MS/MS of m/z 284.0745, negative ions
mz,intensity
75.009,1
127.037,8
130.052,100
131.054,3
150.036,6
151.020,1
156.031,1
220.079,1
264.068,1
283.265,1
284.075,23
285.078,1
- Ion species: [M-H]-
- Candidate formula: C13H13F2NO4
- Fragment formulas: 150.036 C8H5FNO-; 130.052 C5H8NO3-; 127.037 C7H5F2-
- List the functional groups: carboxylic acid; amide; benzene ring; aryl fluoride
- Assigned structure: O=C(Cc1c(F)cccc1F)NC1CCOC1C(=O)O
- Which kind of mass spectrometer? Bruker timsTOF Pro 2
- Collision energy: 20/40/60 eV combined
- CCS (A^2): 162.6
